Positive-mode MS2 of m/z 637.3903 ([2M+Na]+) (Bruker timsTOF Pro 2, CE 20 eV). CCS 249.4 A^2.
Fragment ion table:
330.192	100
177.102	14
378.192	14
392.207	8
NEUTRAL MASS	307.2008
FORMULA	C15H25N5O2
PRECURSOR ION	C30H50N10NaO4+
FRAGMENTS	177.102 C10H13N2O+
SMILES	Cn1nncc1CC(=O)N1CCCC(CN2CCOCC2)C1
